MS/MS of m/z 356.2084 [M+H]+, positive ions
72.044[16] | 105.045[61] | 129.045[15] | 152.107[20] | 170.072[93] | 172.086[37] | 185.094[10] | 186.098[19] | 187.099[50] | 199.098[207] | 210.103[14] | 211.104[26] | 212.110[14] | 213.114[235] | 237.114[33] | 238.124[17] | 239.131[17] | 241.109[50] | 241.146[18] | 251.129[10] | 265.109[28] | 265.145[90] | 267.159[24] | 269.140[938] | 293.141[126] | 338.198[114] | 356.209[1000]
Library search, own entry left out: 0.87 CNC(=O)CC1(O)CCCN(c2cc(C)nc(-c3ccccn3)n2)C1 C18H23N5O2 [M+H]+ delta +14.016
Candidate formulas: C19H25N5O2 (+0.8 ppm), C16H34FNO2S2 (-1.1 ppm), C18H30ClN3O2 (-4.3 ppm), C18H29NO6 (+4.6 ppm), C16H35ClNO3P (-9.0 ppm); 32 CHNOPSFCl formulas within 10 ppm
Composition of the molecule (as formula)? C19H25N5O2
Fragment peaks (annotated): 338.198 C19H24N5O+, 293.141 C17H17N4O+, 269.140 C15H17N4O+, 213.114 C12H13N4+, 199.098 C11H11N4+
Determine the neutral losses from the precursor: H2O (water) to 338.198
Rings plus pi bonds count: 10
Can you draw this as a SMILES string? Cc1cc(N2CCCC(O)(CC(=O)N(C)C)C2)nc(-c2ccccn2)n1
Which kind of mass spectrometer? Bruker timsTOF Pro 2
Collision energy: 20/40/60 eV combined
CCS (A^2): 187.8
